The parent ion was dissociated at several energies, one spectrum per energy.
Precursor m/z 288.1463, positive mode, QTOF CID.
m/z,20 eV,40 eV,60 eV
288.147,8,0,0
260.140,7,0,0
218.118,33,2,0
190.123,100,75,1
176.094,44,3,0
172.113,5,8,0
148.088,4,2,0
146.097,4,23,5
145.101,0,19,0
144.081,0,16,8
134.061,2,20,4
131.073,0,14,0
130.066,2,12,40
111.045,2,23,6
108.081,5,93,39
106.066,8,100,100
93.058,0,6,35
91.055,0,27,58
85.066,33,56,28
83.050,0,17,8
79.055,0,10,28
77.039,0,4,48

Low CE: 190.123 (C12H16NO+) most intense. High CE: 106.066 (C7H8N+) most intense.
- State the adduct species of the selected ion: [M+H]+
- Fragment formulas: 218.118 C13H16NO2+; 190.123 C12H16NO+; 176.094 C8H10N5+; 146.097 C10H12N+; 144.081 C10H10N+; 134.061 C8H8NO+; 131.073 C9H9N+; 130.066 C9H8N+
- Empirical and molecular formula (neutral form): C14H17N5O2
- Resolved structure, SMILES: C1CCCC(C(=O)Nc2cccc(Cc3nn[nH]n3)c2)O1
